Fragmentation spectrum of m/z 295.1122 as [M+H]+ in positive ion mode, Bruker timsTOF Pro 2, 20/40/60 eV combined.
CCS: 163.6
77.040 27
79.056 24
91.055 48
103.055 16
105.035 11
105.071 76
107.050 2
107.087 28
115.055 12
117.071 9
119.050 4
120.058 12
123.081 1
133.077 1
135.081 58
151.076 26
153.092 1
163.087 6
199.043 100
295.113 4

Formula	C14H18N2O3S
Fragments	199.043 C9H11O3S+, 135.081 C9H11O+, 107.087 C8H11+, 105.071 C8H9+, 91.055 C7H7+
Smiles	COc1ccc(S(=O)(=O)n2nc(C)cc2C)c(C)c1C
